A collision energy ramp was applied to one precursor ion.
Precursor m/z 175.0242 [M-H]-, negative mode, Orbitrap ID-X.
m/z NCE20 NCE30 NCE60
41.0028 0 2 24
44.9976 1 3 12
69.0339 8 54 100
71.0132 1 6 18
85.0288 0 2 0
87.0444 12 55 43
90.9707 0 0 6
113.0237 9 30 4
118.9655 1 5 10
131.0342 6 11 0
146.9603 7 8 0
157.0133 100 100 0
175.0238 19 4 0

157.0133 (C6H5O5-) is most intense at low collision energy but is overtaken by 69.0339 (C4H5O-) at high collision energy.
- Fragment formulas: 157.0133 C6H5O5-, 131.0342 C5H7O4-, 113.0237 C5H5O3-, 87.0444 C4H7O2-, 71.0132 C3H3O2-, 69.0339 C4H5O-, 44.9976 CHO2-, 41.0028 C2HO-
- Which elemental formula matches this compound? C6H8O6
- Compound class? Organic acids and derivatives / Carboxylic acids and derivatives
- Structure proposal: OC(=O)CC(CC(=O)O)C(=O)O
- Structure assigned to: Tricarballylic acid
